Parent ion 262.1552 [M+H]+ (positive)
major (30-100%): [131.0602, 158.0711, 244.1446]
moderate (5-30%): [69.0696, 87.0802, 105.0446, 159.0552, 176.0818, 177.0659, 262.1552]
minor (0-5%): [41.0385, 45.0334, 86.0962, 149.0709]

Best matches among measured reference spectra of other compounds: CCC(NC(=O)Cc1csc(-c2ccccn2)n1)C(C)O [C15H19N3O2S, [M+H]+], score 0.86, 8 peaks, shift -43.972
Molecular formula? C14H19N3O2
Major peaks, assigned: 244.1446 C14H18N3O+; 158.0711 C9H8N3+; 131.0602 C8H7N2+
Neutral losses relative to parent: H2O (water) to 244.1446
How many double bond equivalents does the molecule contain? 7
Translate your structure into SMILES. c1ccc2nc(CC(=O)NC(C)(C)C(C)O)cn2c1
Instrument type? Orbitrap ID-X
Energy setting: merged NCE 20/30/60
